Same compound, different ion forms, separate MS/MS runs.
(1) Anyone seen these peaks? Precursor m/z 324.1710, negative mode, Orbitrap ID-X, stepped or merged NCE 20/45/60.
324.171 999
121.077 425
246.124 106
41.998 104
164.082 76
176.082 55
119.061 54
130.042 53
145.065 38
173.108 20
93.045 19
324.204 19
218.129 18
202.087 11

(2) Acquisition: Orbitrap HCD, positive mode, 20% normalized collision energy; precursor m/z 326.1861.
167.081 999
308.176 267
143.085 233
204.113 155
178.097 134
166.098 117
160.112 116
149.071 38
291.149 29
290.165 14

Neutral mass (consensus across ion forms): 325.1783 from 324.1710 as [M-H]-, 325.1788 from 326.1861 as [M+H]+
Question: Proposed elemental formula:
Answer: C19H23N3O2
Question: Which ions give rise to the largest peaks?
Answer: from the [M+H]+ precursor, 308.176 C19H22N3O+, 204.113 C11H14N3O+, 178.097 C9H12N3O+, 166.098 C8H12N3O+, 143.085 C11H11+
Question: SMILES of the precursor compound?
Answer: O=C(NCC1(C(O)c2ccccc2)CC1)c1n[nH]c2c1CCCC2
